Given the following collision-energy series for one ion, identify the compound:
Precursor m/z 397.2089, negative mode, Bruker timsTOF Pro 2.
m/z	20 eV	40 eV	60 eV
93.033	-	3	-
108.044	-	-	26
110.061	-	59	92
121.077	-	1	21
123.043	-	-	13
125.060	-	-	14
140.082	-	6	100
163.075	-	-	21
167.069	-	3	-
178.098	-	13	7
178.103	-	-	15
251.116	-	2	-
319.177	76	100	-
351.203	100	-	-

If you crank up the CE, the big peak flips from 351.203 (C17H27N4O4-) to 140.082 (C6H10N3O-).
Which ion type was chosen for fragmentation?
[M+HCOO]-
Fragment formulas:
351.203 C17H27N4O4-, 319.177 C16H23N4O3-, 178.098 C9H12N3O-, 163.075 C10H11O2-, 140.082 C6H10N3O-, 125.060 C7H9O2-, 123.043 C7H7O2-, 110.061 C6H8NO-
Give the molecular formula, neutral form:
C17H28N4O4
Structure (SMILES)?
COC1(CC(=O)NCC2CC(c3nn(C)c(=O)n3C)CC2O)CCC1
